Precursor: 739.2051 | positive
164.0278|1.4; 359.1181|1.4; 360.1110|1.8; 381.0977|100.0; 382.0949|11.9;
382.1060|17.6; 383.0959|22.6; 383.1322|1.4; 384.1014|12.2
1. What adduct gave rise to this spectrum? [2M+Na]+
2. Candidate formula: C19H19ClN2O3
3. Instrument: Bruker timsTOF Pro 2
4. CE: 60 eV
5. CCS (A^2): 278.4
